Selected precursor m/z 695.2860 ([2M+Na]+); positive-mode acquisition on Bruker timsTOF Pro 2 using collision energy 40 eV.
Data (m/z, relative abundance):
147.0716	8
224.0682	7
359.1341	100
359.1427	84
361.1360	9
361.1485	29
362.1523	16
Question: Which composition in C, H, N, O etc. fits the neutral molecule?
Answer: C20H20N2O3
Question: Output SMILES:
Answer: c1(OC)c(CN(C)C(=O)c2cccc3ncccc23)cccc1OC
